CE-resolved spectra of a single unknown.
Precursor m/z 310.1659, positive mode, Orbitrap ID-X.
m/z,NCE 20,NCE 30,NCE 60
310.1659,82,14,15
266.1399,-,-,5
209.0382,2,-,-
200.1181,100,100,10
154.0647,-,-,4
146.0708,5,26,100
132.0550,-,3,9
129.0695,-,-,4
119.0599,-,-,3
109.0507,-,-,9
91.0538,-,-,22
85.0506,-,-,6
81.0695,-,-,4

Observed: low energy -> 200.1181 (C12H14N3+) base peak; high energy -> 146.0708 (C8H8N3+) base peak.
{"adduct": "[M+H]+", "formula": "C17H19N5O", "smiles": "Cc1cnc(OCC2CCCN(c3ccc(C#N)cn3)C2)nc1"}
